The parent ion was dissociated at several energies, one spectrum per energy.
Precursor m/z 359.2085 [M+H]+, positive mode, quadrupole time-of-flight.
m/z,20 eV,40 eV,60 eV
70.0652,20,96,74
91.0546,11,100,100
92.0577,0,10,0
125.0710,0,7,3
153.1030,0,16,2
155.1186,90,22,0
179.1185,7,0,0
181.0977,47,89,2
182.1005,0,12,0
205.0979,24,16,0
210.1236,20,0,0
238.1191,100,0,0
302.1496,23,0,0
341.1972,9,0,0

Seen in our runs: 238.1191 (C11H16N3O3+) tops the low-energy scan, 91.0546 (C7H7+) tops the high-energy scan.
Identify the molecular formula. C19H26N4O3
Write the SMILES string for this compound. CN(Cc1ccccc1)C(=O)CNC(=O)N1CCCC1C(=O)NC1CC1
